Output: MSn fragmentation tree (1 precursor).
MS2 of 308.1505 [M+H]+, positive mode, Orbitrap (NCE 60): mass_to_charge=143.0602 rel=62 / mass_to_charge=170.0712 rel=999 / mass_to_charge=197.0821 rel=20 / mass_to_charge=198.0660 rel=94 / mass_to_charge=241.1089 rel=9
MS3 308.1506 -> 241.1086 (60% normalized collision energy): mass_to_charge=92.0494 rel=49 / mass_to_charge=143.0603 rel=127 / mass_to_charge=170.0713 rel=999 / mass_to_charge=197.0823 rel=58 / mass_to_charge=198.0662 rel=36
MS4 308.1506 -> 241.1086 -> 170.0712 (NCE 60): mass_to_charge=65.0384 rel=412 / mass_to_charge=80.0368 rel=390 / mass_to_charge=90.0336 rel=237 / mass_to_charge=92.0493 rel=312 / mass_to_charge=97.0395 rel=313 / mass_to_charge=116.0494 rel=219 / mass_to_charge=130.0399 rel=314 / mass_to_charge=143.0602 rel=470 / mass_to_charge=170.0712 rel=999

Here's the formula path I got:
C17H18N5O+ -(C4H5N)-> C13H13N4O+ -(C3H5NO)-> C10H8N3+
formula: C17H17N5O
smiles: O=C(NCCn1cccc1)c1cccc(Nc2ncccn2)c1
